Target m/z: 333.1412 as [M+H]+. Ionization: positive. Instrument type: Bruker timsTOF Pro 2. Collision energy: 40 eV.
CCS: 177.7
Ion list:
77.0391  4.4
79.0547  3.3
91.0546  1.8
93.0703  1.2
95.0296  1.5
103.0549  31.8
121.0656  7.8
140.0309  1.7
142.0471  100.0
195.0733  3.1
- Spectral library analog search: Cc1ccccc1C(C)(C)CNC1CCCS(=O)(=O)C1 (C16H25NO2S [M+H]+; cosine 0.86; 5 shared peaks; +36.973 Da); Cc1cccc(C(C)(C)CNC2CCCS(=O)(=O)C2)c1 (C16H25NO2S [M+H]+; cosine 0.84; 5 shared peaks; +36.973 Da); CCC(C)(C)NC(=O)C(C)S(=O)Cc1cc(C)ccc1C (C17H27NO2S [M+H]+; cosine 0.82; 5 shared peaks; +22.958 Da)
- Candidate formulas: C18H18F2N2O2 (+0.9 ppm), C20H22ClFO (-1.2 ppm), C10H22F2N4O4S (+2.8 ppm); 62 CHNOPSFCl formulas within 10 ppm
- Write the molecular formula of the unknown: C18H18F2N2O2
- Write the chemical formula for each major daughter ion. 195.0733 C10H9F2N2+, 142.0471 C7H6F2N+, 79.0547 C6H7+, 77.0391 C6H5+
- Report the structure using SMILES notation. O=C1C(NC(CO)c2ccccc2)CCN1c1c(F)cccc1F
